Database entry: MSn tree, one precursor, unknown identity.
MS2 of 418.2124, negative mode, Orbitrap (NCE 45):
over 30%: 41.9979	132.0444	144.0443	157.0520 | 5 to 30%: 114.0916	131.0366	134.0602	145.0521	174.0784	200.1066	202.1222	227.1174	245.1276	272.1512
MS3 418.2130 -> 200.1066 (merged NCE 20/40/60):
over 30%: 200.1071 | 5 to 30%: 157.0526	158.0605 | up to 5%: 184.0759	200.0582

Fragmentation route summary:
C25H28N3O3- -(C12H14N2O2)-> C13H14NO-
Precursor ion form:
[M-H]-
Elemental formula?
C25H29N3O3
Into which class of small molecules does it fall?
Carboxylic acids and derivatives
Assigned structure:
COc1ccc2[nH]cc(CCNC(=O)C(CC(C)C)N3Cc4ccccc4C3=O)c2c1
Name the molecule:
EiM08-27871
